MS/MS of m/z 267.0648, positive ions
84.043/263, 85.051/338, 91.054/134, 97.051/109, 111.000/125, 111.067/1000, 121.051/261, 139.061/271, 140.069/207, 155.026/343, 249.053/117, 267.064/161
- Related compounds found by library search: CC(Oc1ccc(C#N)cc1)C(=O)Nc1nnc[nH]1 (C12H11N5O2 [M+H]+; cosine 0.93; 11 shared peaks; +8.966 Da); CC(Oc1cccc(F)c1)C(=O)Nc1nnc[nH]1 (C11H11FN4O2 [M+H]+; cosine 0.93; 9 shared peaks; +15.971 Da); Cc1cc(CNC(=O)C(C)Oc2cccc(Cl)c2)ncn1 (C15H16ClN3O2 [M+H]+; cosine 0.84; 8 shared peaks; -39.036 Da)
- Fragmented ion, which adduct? [M+H]+
- Candidate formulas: C11H11ClN4O2 (+1.8 ppm), C10H11N4O3P (+2.4 ppm), C11H10F4O3 (+3.4 ppm), C9H16ClN2O3P (-4.4 ppm), C8H11FN2O7 (+9.4 ppm); 36 CHNOPSFCl formulas within 10 ppm
- Formula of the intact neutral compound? C11H11ClN4O2
- Parent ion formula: C11H12ClN4O2+
- Resolved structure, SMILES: CC(Oc1cccc(Cl)c1)C(=O)Nc1nnc[nH]1
- Instrument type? Bruker timsTOF Pro 2
- Which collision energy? stepped 20/40/60 eV
- CCS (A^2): 166.1
